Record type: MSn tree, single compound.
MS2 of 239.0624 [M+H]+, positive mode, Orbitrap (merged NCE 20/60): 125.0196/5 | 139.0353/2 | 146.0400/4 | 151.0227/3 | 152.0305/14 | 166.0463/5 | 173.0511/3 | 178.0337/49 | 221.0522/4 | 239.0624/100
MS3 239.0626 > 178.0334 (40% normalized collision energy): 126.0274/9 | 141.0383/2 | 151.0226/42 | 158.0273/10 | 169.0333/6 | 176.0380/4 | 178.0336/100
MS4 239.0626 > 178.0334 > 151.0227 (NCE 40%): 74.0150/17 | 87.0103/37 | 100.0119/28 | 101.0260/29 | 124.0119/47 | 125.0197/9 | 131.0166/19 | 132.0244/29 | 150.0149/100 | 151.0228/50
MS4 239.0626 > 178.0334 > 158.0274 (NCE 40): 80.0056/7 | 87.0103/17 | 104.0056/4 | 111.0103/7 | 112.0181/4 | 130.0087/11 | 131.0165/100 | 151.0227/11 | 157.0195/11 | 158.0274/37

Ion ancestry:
C11H9F2N2O2+ -(C2H5O2)-> C9H4F2N2+ -(CHN)-> C8H3F2N+
C11H9F2N2O2+ -(C2H5O2)-> C9H4F2N2+ -(FH)-> C9H3FN2+
Formula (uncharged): C11H8F2N2O2
Can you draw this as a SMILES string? n1c(C(=O)O)cc(C)n1-c1ccc(F)cc1F
